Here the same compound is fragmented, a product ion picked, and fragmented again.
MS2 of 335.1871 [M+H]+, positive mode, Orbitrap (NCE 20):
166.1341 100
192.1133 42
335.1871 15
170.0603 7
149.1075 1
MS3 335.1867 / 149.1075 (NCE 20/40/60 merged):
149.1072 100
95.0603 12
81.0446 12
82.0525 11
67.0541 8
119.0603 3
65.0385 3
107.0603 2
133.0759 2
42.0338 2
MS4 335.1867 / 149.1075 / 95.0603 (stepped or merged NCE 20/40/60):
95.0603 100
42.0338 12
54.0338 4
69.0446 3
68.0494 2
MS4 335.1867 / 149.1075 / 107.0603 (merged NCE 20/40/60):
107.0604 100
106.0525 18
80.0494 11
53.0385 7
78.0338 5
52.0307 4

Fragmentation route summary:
C20H23N4O+, minus C11H10N2O gives C9H13N2+, minus C4H6 gives C5H7N2+
C20H23N4O+, minus C11H10N2O gives C9H13N2+, minus C3H6 gives C6H7N2+
Question: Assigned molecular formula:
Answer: C20H22N4O
Question: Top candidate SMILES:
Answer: O=C(c1ccc(-c2ccccc2)[nH]1)N1CCC(Cc2ncc[nH]2)CC1
